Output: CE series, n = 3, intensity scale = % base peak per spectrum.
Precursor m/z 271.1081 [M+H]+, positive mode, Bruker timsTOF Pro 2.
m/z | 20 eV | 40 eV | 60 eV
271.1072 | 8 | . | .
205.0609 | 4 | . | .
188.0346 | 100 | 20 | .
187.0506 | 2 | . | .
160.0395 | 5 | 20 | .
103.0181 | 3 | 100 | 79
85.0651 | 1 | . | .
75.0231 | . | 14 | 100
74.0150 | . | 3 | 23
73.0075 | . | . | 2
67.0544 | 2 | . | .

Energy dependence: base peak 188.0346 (C10H6NO3+) at low CE -> 75.0231 (C6H3+) at high CE.
fragments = 188.0346 C10H6NO3+; 160.0395 C9H6NO2+; 103.0181 C7H3O+; 75.0231 C6H3+; 74.0150 C6H2+
formula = C15H14N2O3
smiles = CN1C(=O)c2ccc(C(=O)N3CC4(CC4)C3)cc2C1=O
name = 5-{5-azaspiro[2.3]hexane-5-carbonyl}-2-methyl-2,3-dihydro-1H-isoindole-1,3-dione
